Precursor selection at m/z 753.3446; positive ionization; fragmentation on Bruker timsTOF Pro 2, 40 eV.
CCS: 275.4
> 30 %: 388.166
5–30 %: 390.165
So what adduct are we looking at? [2M+Na]+. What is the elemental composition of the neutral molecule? C18H27N3O3S. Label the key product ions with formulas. 388.166 C18H27N3NaO3S+.
